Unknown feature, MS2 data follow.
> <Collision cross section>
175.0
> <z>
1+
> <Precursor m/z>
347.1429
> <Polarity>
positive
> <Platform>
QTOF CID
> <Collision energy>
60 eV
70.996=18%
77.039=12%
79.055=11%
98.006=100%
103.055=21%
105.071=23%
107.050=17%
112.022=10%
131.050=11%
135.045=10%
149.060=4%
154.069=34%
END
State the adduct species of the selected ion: [M+H]+. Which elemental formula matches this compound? C18H22N2O3S. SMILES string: CC(C)(C)c1nc(CNC(=O)CCc2ccc(C(=O)O)cc2)cs1. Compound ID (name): 4-(2-{[(2-tert-butyl-1,3-thiazol-4-yl)methyl]carbamoyl}ethyl)benzoic acid.
